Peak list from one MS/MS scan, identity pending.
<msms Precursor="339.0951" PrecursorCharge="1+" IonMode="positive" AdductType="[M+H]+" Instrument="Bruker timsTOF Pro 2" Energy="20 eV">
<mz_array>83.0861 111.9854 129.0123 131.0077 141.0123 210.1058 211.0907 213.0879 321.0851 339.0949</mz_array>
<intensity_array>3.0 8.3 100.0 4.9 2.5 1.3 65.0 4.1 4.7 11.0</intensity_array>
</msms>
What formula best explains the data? C14H18N4O2S2. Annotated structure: CCC(CC)(CNC(=O)c1cscn1)NC(=O)c1cscn1.
